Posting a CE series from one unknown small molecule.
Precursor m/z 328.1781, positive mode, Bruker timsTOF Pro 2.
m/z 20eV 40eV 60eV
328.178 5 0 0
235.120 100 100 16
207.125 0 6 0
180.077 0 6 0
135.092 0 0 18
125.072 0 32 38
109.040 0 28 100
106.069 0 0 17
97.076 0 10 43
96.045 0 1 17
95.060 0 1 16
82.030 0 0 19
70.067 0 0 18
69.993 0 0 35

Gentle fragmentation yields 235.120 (C11H15N4O2+) as the main ion, while stronger fragmentation makes 109.040 (C5H5N2O+) the main ion.
1. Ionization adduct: [M+H]+
2. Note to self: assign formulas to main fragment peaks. 235.120 C11H15N4O2+; 135.092 C8H11N2+; 125.072 C6H9N2O+; 109.040 C5H5N2O+; 97.076 C5H9N2+; 96.045 C5H6NO+; 95.060 C5H7N2+; 82.030 C4H4NO+
3. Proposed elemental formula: C17H21N5O2
4. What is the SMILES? o1nc(C2CC2)nc1C(=O)N1CCN(CCc2ccncc2)CC1
5. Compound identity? 1-(3-cyclopropyl-1,2,4-oxadiazole-5-carbonyl)-4-[2-(pyridin-4-yl)ethyl]piperazine
